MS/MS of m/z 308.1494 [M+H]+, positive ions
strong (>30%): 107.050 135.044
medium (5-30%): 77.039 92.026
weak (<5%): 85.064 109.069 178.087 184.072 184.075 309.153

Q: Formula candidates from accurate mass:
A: C12H17F4N5 (+0.4 ppm), C16H21NO5 (+0.5 ppm), C13H22FNO6 (-3.2 ppm), C12H22F5NS (+9.2 ppm); 25 CHNOPSFCl formulas within 10 ppm
Q: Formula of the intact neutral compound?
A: C16H21NO5
Q: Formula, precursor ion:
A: C16H22NO5+
Q: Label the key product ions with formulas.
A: 135.044 C8H7O2+, 107.050 C7H7O+, 77.039 C6H5+
Q: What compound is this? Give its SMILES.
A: COc1cccc(C(=O)N(CCC(=O)O)C2CCOCC2)c1
Q: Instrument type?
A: Bruker timsTOF Pro 2
Q: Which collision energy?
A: 40 eV
Q: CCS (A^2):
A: 169.5
